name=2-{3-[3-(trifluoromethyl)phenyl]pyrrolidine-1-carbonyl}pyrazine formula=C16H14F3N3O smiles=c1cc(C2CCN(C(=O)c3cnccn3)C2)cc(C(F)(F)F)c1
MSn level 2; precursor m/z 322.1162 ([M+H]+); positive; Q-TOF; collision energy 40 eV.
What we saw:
79.030 : 100; 107.025 : 52 (C5H3N2O+); 179.067 : 32; 195.086 : 30 (C11H11F2N+); 199.074 : 30 (C11H10F3+); 159.042 : 29 (C8H6F3+); 136.051 : 19 (C6H6N3O+); 159.061 : 14; 164.044 : 13; 130.078 : 11; 214.084 : 9 (C11H11F3N+); 177.051 : 5 (C11H7F2+); 129.070 : 5 (C10H9+); 302.110 : 5 (C16H14F2N3O+); 167.067 : 4; 115.055 : 4; 128.063 : 3; 171.042 : 3 (C9H6F3+); 194.079 : 3; 197.058 : 3 (C11H8F3+)
